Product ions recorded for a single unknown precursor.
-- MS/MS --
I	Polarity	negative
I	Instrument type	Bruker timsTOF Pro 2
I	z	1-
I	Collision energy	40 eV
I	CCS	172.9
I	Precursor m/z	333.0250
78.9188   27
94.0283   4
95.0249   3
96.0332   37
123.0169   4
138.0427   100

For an [M-H]- ion, the uncharged species has mass 333.0250 + 1.0073 = 334.0323 Da.
Elemental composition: C15H15BrN2O2, +1.8 ppm, RDBE 9.
Major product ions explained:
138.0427 C6H6N2O2-, loss of C9H8Br
96.0332 C4H4N2O-, loss of C11H10BrO
94.0283 C5H4NO-, loss of C10H10BrNO
78.9188 Br-, loss of C15H14N2O2; bromide
Record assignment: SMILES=C(=O)(Cc1cc(C)on1)NC1CCc2cc(Br)ccc21; formula=C15H15BrN2O2
